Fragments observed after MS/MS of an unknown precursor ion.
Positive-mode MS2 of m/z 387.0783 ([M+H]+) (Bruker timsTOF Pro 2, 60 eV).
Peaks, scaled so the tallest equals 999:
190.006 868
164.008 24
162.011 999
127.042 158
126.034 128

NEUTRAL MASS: 386.0701
PRECURSOR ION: C19H17Cl2N4O+
FRAGMENTS: 190.006 C10H5ClNO+, 162.011 C9H5ClN+, 127.042 C9H5N+
FORMULA: C19H16Cl2N4O
RDBE: 13
GROUPS: amide; aniline nitrogen; benzene ring; pyridine; piperazine; aryl chloride
SMILES: O=C(c1ccc(Cl)c2cccnc12)N1CCN(c2ccncc2Cl)CC1
